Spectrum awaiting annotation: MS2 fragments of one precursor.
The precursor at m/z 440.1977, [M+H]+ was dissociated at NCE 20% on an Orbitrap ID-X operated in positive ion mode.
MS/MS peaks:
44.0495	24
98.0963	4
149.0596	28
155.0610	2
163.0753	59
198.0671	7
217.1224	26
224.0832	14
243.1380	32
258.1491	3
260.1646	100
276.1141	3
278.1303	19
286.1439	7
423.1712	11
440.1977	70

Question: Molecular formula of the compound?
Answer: C24H26FN3O4
Question: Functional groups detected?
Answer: amide; urea; benzene ring; aryl fluoride
Question: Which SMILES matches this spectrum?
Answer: CC1c2cc3c(cc2C2(CCCC2)CN1C(=O)Nc1ccc(F)c(C(N)=O)c1)OCCO3
